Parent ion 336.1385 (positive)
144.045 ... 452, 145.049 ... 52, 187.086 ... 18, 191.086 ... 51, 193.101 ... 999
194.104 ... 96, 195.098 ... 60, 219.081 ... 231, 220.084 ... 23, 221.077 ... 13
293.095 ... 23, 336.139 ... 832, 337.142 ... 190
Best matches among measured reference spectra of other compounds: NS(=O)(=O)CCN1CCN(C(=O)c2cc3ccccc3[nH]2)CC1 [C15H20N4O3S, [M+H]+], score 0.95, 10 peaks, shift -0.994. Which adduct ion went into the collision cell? [M+H]+. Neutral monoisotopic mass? 335.1304. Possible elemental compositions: C11H24F2NO6P (+0.9 ppm), C16H21N3O3S (+2.6 ppm), C19H17F4N (+4.5 ppm), C13H19F2N3O5 (+5.8 ppm); 59 CHNOPSFCl formulas within 10 ppm. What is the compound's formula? C16H21N3O3S. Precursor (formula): C16H22N3O3S+. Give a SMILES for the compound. CS(=O)(=O)CCN1CCN(C(=O)c2cc3ccccc3[nH]2)CC1. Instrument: Bruker timsTOF Pro 2. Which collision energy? 20 eV. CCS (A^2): 185.2.
